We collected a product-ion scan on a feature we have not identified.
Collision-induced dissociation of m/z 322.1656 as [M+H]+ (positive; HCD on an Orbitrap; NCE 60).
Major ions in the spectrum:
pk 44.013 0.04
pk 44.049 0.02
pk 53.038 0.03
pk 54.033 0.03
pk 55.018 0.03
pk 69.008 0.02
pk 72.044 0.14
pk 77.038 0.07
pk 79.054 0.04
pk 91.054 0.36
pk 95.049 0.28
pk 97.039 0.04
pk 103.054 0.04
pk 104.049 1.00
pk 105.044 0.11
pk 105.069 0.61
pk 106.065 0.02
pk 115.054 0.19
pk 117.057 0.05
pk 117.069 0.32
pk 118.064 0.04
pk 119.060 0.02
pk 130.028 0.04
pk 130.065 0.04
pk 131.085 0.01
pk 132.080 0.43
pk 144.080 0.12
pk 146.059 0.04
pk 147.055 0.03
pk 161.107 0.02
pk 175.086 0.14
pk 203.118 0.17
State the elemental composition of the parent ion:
C18H20N5O+
So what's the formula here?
C18H19N5O
RDBE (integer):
12
Structure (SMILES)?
O=C(CCn1nnc2ccccc21)NN=C(CC)c1ccccc1
